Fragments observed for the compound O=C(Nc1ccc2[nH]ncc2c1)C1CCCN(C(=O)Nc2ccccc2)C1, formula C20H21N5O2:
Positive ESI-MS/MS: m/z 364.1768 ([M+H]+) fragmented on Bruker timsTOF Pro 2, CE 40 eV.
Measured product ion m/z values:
mz = 84.082; 112.076; 132.056; 146.072; 160.051; 172.052; 186.067; 228.114
rel_int = 1.00; 0.75; 0.31; 0.24; 0.15; 0.23; 0.32; 0.30
assignment = C5H10N+; C6H10NO+; C7H6N3+; C8H8N3+; C8H6N3O+; C9H6N3O+; C10H8N3O+; C13H14N3O+
